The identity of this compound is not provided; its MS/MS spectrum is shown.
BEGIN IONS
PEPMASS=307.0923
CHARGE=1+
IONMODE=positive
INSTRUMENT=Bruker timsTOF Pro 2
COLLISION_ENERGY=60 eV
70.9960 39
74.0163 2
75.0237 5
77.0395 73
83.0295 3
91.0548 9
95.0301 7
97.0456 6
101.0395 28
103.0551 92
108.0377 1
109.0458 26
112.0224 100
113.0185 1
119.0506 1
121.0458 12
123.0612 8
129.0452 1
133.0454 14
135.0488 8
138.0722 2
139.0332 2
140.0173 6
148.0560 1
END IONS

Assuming [M+H]+, subtracting the adduct gives 307.0923 - 1.0073 = 306.0850 Da for the neutral.
10 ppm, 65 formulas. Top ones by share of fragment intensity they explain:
C10H10F4N6O -0.6 ppm, 100%
C13H9F3N6 +3.1 ppm, 100%
C15H15FN2O2S +3.9 ppm, 100%
On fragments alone C15H15FN2O2S and C13H9F3N6 are a draw. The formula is C15H15FN2O2S (+3.9 ppm, RDBE 9).
Candidate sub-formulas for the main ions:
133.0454 C9H6F+, loss of C6H10N2O2S
123.0612 C8H8F+, loss of C7H8N2O2S
121.0458 C8H6F+, loss of C7H10N2O2S
109.0458 C7H6F+, loss of C8H10N2O2S; fluorobenzyl
97.0456 C6H6F+, loss of C9H10N2O2S
95.0301 C6H4F+, loss of C9H12N2O2S
With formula C15H15FN2O2S, the structure that explains the spectrum is Cc1nc(CC(=O)NC2(c3ccccc3F)COC2)cs1.
